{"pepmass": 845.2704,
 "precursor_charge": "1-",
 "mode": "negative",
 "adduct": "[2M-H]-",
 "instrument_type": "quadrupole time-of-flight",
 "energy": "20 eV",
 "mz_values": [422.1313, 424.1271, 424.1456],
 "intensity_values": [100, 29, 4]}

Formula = C20H26ClN3O3S
